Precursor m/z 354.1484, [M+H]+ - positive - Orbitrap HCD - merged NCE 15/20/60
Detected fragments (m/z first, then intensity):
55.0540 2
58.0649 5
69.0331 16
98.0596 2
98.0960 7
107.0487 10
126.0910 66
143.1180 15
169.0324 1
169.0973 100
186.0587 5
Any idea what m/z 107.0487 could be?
C7H7O+
Elemental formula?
C16H23N3O4S
Detected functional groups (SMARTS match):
lactam, urea, benzene ring
Molecular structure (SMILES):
CC(CN1CCCC1=O)NC(=O)NCc1ccc(S(C)(=O)=O)cc1
